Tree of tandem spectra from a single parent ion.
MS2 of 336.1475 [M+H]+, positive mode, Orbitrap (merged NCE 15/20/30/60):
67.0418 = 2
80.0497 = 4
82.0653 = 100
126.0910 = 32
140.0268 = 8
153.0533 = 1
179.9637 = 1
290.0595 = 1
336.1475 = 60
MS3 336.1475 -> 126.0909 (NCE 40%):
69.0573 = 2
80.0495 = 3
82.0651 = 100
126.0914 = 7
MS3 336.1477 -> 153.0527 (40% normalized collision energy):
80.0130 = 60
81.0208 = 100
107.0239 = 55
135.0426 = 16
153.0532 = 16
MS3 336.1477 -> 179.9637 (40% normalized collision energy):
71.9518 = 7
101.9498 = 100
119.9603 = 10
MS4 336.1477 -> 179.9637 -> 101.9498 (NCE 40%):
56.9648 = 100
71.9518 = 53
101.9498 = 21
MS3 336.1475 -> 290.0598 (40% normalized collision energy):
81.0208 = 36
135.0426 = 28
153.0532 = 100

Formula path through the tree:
C17H23ClN3O2+ -(C10H11ClN2O)-> C7H12NO+
{"formula": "C17H22ClN3O2", "smiles": "Clc1cccc(N2CCC(NC(=O)CCC3CCNC3)C2=O)c1"}
